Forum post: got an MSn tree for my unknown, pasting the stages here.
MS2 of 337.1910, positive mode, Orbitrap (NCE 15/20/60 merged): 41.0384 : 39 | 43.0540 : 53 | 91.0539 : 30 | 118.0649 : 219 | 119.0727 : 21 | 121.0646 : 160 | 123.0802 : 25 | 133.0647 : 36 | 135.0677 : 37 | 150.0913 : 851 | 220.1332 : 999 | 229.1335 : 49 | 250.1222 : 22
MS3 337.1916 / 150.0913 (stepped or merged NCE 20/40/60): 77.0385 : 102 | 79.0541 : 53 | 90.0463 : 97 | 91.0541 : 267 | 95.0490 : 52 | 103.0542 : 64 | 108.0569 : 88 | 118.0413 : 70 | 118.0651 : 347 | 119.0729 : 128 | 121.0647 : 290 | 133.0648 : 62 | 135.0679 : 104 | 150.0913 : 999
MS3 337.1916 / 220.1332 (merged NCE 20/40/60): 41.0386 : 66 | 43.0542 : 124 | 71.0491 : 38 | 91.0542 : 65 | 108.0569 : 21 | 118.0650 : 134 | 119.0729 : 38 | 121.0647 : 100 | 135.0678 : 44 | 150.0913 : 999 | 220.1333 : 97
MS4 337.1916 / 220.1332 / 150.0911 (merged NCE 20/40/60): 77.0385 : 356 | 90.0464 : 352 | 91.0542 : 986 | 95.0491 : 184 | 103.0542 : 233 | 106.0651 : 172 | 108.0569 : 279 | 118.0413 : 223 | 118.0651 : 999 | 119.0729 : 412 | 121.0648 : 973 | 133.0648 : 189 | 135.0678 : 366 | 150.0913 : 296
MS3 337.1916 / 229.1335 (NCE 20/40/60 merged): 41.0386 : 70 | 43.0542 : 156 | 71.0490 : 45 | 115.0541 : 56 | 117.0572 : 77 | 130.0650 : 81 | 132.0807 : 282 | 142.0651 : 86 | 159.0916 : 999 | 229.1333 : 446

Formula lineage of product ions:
C21H25N2O2+, minus C12H13NO gives C9H12NO+
C21H25N2O2+, minus C8H7N gives C13H18NO2+, minus C4H6O gives C9H12NO+
C21H25N2O2+, minus C7H8O gives C14H17N2O+
1. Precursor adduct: [M+H]+
2. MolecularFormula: C21H24N2O2
3. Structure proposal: COc1ccc(C(CNC(=O)C(C)C)c2c[nH]c3ccccc23)cc1
